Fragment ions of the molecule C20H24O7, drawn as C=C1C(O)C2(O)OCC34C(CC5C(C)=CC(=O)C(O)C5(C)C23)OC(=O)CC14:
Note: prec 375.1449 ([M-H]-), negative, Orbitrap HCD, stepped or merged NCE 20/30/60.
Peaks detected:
- >30%: 301.143 [C18H21O4-] 375.144 [C20H23O7-]
- 5-30%: 136.053 [C8H8O2-] 137.060 [C8H9O2-] 151.076 [C9H11O2-] 283.133 [C18H19O3-]
- <5%: 71.013 [C3H3O2-] 149.060 [C9H9O2-] 185.097 [C13H13O-] 203.107 [C13H15O2-] 243.138 [C16H19O2-] 267.102 [C17H15O3-] 273.149 [C17H21O3-] 285.112 [C17H17O4-] 287.128 [C17H19O4-]
